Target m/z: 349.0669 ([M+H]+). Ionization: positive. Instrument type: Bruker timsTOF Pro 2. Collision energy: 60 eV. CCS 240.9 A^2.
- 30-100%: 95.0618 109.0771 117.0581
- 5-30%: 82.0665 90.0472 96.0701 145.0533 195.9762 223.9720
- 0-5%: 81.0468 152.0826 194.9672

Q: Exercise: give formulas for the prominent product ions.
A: 195.9762 C8H7BrN+; 117.0581 C8H7N+; 109.0771 C6H9N2+; 96.0701 C5H8N2+; 95.0618 C5H7N2+
Q: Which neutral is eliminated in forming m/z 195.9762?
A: C7H11N3O
Q: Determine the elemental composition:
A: C15H17BrN4O
Q: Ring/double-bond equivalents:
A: 9
Q: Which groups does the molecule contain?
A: amide, pyridine, imidazole, aryl bromide
Q: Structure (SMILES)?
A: Cn1cncc1CCNC(=O)c1cc(Br)cnc1C1CC1
